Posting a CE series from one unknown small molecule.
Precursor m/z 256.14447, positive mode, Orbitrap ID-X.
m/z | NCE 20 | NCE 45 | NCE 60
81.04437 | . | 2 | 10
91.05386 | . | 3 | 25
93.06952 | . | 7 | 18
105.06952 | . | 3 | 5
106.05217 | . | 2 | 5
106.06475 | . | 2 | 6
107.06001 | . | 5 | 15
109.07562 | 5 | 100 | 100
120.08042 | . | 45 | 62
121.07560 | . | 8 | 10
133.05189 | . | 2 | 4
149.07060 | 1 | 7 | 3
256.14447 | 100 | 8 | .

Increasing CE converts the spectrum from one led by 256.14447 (C15H18N3O+) to one led by 109.07562 (C6H9N2+).
Ion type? [M+H]+. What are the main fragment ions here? 121.07560 C7H9N2+; 120.08042 C8H10N+; 109.07562 C6H9N2+; 107.06001 C6H7N2+; 93.06952 C7H9+; 91.05386 C7H7+; 81.04437 C4H5N2+. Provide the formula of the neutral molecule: C15H17N3O. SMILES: C(C(=O)Nc1ccccc1C)n1ccnc1C1CC1.
